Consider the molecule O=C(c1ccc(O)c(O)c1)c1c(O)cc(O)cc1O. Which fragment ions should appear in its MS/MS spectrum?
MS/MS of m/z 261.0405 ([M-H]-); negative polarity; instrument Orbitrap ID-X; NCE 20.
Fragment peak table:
peakList = [(109.0289,5,"C6H5O2-"),(151.0028,53,"C7H3O4-"),(169.0134,2),(261.0392,100,"C13H9O6-")]
